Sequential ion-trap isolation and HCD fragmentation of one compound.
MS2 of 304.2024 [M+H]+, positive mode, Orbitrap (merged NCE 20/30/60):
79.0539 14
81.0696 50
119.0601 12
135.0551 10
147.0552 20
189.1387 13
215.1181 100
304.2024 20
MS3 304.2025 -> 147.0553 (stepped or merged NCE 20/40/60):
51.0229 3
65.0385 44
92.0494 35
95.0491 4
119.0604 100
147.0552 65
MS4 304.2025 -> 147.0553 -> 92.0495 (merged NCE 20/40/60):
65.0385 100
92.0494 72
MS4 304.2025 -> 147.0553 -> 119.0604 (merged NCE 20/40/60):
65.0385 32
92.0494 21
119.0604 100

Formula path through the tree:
C17H26N3O2+ -(C9H19NO)-> C8H7N2O+ -(C2HNO)-> C6H6N+
C17H26N3O2+ -(C9H19NO)-> C8H7N2O+ -(CO)-> C7H7N2+
formula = C17H25N3O2
smiles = C1CC2CC1CN2c1ccccc1NC(=O)NCCC(C)O
